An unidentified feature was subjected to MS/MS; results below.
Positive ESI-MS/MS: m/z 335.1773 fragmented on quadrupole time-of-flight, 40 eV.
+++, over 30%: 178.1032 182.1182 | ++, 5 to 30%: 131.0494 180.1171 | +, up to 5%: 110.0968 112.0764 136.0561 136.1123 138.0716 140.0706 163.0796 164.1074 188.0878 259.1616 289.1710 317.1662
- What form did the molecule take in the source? [M+H]+
- Molecular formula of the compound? C18H23FN2O3
- Write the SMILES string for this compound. Cc1cc(F)ccc1N1CCCC(N2CCCC(C(=O)O)C2)C1=O
